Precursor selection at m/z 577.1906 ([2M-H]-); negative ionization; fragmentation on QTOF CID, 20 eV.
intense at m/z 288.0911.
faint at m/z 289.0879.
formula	C12H19NO5S
fragments	288.0911 C12H18NO5S-
